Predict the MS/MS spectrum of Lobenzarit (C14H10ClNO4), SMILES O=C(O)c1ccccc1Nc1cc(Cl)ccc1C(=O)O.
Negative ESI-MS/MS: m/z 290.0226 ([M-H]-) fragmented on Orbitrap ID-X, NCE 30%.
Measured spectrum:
mz,intensity,formula
41.998,3,
44.998,43,CHO2-
166.006,11,
166.065,12,C12H8N-
202.042,100,C12H9ClN-
228.021,5,C13H7ClNO-
246.032,9,C13H9ClNO2-
290.021,10,C14H9ClNO4-
